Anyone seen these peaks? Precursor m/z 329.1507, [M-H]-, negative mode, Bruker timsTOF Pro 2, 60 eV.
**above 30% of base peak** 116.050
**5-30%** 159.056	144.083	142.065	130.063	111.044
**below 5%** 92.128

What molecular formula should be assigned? C18H22N2O4
Annotated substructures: carboxylic acid, amide, benzene ring, indole
Proposed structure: CCn1cc(C(=O)NC2(CC(=O)O)CCOCC2)c2ccccc21
